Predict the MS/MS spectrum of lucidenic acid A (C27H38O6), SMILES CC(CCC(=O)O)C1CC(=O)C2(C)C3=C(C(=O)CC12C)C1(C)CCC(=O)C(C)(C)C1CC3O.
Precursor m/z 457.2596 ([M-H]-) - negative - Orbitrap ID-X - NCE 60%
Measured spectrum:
strong (>30%): 149.0605 [C9H9O2-]
medium (5-30%): 209.1184 [C12H17O3-] 97.0655 [C6H9O-] 59.0134 [C2H3O2-] 247.1343 [C15H19O3-]
weak (<5%): 111.0448 [C6H7O2-] 107.0499 [C7H7O-] 287.1660 [C18H23O3-] 205.1234 [C13H17O2-] 137.0970 [C9H13O-] 285.1503 [C18H21O3-] 233.1550 [C15H21O2-]
